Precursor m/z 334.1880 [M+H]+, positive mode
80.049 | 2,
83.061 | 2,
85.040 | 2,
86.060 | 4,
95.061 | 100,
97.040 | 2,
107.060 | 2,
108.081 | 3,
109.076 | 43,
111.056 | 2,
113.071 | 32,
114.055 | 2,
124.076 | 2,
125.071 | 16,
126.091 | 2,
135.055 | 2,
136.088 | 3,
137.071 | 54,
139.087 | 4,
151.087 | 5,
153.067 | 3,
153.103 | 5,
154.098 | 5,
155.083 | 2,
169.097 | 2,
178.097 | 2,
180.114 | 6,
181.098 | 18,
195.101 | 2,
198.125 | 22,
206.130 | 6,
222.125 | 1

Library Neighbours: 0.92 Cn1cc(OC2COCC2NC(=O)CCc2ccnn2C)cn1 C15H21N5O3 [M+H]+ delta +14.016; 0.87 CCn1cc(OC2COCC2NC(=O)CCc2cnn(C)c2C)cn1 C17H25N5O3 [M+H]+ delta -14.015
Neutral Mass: 333.1801
Formula: C16H23N5O3
Precursor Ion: C16H24N5O3+
Fragments: 206.130 C11H16N3O+, 198.125 C9H16N3O2+, 181.098 C9H13N2O2+, 137.071 C7H9N2O+, 125.071 C6H9N2O+, 113.071 C5H9N2O+, 109.076 C6H9N2+, 95.061 C5H7N2+
Rdbe: 8
Smiles: CCn1cc(OC2COCC2NC(=O)CCc2ccnn2C)cn1
Instrument: Bruker timsTOF Pro 2
Collision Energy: 40 eV
Ccs: 172.2
